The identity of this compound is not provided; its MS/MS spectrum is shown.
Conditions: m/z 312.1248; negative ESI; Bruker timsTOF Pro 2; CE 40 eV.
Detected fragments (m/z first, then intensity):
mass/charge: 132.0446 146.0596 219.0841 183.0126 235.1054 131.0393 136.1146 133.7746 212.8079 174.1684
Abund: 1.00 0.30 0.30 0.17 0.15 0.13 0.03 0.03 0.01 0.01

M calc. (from [M-H]-): 312.1248 + 1.0073 = 313.1321 Da
Entry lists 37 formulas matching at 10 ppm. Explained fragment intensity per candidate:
C11H19N7O2S -0.1 ppm, 98%
C15H20FNO5 -1.5 ppm, 98%
C18H19NO4 +2.1 ppm, 98%
C13H20ClN5O2 +4.9 ppm, 98%
Coverage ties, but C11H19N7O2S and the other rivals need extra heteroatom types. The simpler C18H19NO4 is right (+2.1 ppm; RDBE 10).
Candidate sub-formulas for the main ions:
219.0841 C16H11O-, loss of C2H7NO3
136.1146 C9H14N-, loss of C9H4O4
131.0393 C8H5NO-, loss of C10H13O3
Bond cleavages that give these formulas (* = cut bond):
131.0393 *NC(=O)C(*)c1ccccc1
Which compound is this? 3-[2-(2-methoxy-2-phenylacetamido)ethyl]benzoic acid, C18H19NO4, SMILES COC(C(=O)NCCc1cccc(C(=O)O)c1)c1ccccc1.
